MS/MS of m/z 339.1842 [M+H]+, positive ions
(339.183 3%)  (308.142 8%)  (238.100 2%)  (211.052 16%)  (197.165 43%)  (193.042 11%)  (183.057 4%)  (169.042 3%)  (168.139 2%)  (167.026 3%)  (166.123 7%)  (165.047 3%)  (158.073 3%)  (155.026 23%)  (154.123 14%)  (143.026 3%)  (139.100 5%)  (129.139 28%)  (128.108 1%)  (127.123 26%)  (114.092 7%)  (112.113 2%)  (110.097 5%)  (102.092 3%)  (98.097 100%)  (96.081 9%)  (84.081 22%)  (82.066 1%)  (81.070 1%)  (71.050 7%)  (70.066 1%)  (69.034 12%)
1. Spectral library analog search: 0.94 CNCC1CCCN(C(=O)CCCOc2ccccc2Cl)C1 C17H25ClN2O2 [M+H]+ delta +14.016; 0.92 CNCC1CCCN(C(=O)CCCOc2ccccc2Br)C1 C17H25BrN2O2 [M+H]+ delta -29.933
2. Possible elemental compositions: C15H28ClFN2O3 (-1.0 ppm), C18H27ClN2O2 (+2.4 ppm), C16H23F5N2 (-3.6 ppm), C13H25ClF2N6 (-8.3 ppm); 39 CHNOPSFCl formulas within 10 ppm
3. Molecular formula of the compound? C18H27ClN2O2
4. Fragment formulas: 197.165 C11H21N2O+, 129.139 C7H17N2+, 98.097 C6H12N+
5. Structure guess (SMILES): CNCC1CCCN(C(=O)CCCOc2ccc(Cl)c(C)c2)C1
6. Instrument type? Bruker timsTOF Pro 2
7. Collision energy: 40 eV
8. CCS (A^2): 174.0
